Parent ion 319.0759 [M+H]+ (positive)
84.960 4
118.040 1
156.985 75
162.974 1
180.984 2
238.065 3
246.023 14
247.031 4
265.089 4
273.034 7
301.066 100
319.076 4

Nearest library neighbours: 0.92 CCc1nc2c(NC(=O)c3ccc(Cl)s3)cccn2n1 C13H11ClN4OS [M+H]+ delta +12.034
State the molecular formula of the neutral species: C15H12ClFN4O
Molecular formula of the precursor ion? C15H13ClFN4O+
Precursor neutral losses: H2O (water) to 301.066
Assigned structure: CCc1nc2c(NC(=O)c3ccc(F)c(Cl)c3)cccn2n1
Identity: 3-CHLORO-N-{2-ETHYL-[1,2,4]TRIAZOLO[1,5-A]PYRIDIN-8-YL}-4-FLUOROBENZAMIDE
Which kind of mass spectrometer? Orbitrap ID-X
Collision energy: NCE 45%
